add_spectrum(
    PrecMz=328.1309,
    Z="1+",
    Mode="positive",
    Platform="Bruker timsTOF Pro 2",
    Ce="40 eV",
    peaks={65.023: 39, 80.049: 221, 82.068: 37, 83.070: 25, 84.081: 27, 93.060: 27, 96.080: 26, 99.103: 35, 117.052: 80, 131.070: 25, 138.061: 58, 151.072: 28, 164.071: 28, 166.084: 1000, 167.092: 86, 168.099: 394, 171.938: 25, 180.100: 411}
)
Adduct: [M+NH4]+
Formula: C12H17F3N2O2S
Smiles: N#CC1(CS(=O)(=O)N2CCCC(CC(F)(F)F)C2)CC1
